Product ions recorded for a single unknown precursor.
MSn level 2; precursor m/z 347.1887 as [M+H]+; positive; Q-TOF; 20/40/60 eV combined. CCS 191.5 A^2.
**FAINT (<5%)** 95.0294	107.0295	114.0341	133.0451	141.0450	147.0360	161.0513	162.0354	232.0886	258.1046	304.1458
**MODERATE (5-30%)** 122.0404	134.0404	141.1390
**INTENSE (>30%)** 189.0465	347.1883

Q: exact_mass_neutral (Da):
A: 346.1805
Q: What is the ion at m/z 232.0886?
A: C12H11FN3O+
Q: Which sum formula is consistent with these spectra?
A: C18H23FN4O2
Q: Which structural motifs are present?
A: amide, alcohol, tertiary amine, benzene ring, piperazine, pyrazole, aryl fluoride
Q: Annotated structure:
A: CCC(O)CN1CCN(C(=O)c2cnn(-c3ccccc3F)c2)CC1
Q: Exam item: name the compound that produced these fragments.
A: 1-{4-[1-(2-fluorophenyl)-1H-pyrazole-4-carbonyl]piperazin-1-yl}butan-2-ol
